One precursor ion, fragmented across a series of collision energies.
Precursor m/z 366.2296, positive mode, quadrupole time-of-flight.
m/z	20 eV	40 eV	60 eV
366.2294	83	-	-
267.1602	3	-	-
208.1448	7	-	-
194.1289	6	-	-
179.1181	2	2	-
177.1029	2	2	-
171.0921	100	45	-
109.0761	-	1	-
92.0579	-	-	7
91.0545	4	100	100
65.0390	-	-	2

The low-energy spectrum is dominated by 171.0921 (C11H11N2+), the high-energy spectrum by 91.0545 (C7H7+).
{"adduct": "[M+H]+", "fragments": "171.0921 C11H11N2+, 91.0545 C7H7+", "formula": "C21H27N5O", "smiles": "CCn1ccnc1C1OCCCC1NCc1cnn(Cc2ccccc2)c1", "name": "(2S,3S)-N-[(1-benzyl-1H-pyrazol-4-yl)methyl]-2-(1-ethyl-1H-imidazol-2-yl)oxan-3-amine"}
